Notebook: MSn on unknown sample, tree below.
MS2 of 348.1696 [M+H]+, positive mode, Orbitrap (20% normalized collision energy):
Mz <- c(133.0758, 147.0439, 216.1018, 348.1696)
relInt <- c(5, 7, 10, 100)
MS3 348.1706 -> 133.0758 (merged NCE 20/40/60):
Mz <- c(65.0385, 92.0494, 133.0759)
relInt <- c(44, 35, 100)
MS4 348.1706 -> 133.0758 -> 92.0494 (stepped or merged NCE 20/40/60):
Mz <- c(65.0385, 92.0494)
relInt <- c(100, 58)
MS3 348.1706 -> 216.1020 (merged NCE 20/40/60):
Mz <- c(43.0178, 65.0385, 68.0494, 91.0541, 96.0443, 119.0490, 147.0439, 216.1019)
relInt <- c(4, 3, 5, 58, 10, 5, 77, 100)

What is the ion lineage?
C21H22N3O2+ -(C13H13NO2)-> C8H9N2+ -(C2H3N)-> C6H6N+
C21H22N3O2+ -(C8H8N2)-> C13H14NO2+
Molecular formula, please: C21H21N3O2
Structure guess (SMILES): CC(=O)c1ccc(C(=O)N2CCC(n3c(C)nc4ccccc43)C2)cc1
